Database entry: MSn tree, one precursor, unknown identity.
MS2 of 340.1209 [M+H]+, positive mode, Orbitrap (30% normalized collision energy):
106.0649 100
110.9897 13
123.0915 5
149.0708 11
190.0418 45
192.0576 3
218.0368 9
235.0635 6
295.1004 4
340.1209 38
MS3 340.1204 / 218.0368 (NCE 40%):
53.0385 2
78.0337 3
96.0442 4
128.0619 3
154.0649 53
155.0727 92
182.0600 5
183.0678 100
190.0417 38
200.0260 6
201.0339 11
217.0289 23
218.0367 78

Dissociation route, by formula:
C19H19ClN3O+, minus C7H10N2 gives C12H9ClNO+
Which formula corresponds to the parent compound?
C19H18ClN3O
Structure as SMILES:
c1ccc(C(C)NC(=O)Cc2cccn2-c2cccc(Cl)c2)cn1
